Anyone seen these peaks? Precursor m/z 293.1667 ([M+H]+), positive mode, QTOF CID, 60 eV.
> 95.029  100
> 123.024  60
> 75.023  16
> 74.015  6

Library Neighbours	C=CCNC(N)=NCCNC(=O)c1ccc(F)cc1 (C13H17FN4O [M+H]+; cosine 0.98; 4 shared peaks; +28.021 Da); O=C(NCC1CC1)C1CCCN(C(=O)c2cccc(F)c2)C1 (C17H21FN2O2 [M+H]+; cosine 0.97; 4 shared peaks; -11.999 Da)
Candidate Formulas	C9H21FN8S (+0.1 ppm), C16H21FN2O2 (+2.5 ppm), C14H26FO3P (-3.2 ppm), C11H22ClFN6 (+5.4 ppm); 15 CHNOPSFCl formulas within 10 ppm
Formula	C16H21FN2O2
Name	1-[4-(4-fluorobenzoyl)piperazin-1-yl]-2-methylbutan-1-one
Smiles	CCC(C)C(=O)N1CCN(C(=O)c2ccc(F)cc2)CC1
